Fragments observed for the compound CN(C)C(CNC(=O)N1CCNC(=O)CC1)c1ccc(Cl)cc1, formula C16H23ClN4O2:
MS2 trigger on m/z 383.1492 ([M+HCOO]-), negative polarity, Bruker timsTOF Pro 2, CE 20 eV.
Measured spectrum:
# m/z (Th)	int	assignment
337.1446	100	C16H22ClN4O2-
156.0778	38	C6H10N3O2-
113.0716	20	C5H9N2O-
266.1060	2	C13H17ClN3O-
